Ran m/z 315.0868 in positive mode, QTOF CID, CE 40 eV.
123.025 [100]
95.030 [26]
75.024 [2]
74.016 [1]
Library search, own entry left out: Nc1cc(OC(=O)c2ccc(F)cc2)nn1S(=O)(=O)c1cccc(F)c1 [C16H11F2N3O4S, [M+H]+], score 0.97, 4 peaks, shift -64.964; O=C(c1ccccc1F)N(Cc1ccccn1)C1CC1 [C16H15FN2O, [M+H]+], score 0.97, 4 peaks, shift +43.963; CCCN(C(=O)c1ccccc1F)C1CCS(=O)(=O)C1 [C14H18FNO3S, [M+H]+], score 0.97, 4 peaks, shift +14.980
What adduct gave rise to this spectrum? [M+H]+
Proposed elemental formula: C13H10F4N4O
Which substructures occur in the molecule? amide, benzene ring, trifluoromethyl, aryl fluoride
Molecule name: 7-(4-fluorobenzoyl)-3-(trifluoromethyl)-5H,6H,7H,8H-[1,2,4]triazolo[4,3-a]pyrazine
Propose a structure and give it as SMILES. O=C(c1ccc(F)cc1)N1CCn2c(nnc2C(F)(F)F)C1
